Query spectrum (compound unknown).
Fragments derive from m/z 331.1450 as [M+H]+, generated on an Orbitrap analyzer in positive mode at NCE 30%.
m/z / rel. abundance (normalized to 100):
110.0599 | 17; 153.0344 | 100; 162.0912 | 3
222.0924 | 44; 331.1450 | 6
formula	C18H19FN2O3
smiles	COc1ccc(C(=O)N2CCC(Oc3ccc(C)cn3)C2)cc1F
